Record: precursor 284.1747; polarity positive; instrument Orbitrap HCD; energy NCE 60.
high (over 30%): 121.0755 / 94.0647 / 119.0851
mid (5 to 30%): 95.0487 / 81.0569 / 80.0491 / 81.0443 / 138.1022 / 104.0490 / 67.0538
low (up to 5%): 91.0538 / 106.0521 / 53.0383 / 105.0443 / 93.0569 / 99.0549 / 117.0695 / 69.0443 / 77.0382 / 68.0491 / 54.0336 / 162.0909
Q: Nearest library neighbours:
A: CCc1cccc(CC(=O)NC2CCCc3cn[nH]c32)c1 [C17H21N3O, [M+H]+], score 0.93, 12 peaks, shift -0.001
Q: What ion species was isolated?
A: [M+H]+
Q: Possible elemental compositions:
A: C9H25N5O3S (-1.4 ppm), C17H21N3O (-3.7 ppm), C9H23ClFN7 (-4.7 ppm); 8 CHNOPSFCl formulas within 5 ppm
Q: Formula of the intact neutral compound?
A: C17H21N3O
Q: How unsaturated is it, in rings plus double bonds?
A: 9
Q: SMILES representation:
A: CCc1cccc(CC(=O)NC2CCc3[nH]ncc3C2)c1
